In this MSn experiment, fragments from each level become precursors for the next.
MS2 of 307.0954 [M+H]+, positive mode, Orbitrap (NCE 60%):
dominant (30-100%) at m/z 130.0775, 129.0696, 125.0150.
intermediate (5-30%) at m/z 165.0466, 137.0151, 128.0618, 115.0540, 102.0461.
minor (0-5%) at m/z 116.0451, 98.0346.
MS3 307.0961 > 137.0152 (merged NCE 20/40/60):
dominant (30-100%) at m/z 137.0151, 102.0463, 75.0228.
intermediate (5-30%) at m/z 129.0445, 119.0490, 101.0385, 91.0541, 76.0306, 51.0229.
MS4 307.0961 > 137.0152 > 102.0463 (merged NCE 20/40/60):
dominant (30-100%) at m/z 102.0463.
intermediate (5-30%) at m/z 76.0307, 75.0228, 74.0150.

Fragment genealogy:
C14H16ClN4O2+ -(C6H10N4O2)-> C8H6Cl+ -(Cl)-> C8H6+
Give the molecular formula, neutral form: C14H15ClN4O2
Enter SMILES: Clc1cccc(C2(C(=O)NCc3n[nH]c(=O)[nH]3)CCC2)c1
